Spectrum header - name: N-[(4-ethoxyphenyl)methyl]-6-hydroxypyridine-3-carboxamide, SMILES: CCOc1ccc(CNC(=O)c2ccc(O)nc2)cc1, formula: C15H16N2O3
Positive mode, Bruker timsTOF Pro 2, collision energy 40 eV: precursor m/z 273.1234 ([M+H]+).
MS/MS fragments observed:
mz,intensity
77.039,68
78.034,28
107.050,999
121.040,26
122.024,107
122.061,68
124.040,46
135.081,81
139.051,43
Ion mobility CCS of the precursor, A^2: 179.0
